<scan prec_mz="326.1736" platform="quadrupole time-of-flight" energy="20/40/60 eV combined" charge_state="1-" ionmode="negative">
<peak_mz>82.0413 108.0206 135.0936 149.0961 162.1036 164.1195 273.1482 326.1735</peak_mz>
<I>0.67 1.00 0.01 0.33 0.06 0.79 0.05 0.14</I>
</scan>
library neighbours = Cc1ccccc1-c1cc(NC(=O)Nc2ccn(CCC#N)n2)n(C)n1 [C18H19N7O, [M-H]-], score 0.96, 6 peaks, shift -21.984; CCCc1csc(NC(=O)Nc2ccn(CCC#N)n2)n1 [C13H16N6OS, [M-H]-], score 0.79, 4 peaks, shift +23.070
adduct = [M-H]-
formula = C16H21N7O
precursor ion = C16H20N7O-
fragments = 273.1482 C13H17N6O-, 164.1195 C9H14N3-, 162.1036 C9H12N3-, 108.0206 C4H2N3O-, 82.0413 C3H4N3-
smiles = Cn1nc(C2CCCC2)cc1NC(=O)Nc1ccn(CCC#N)n1
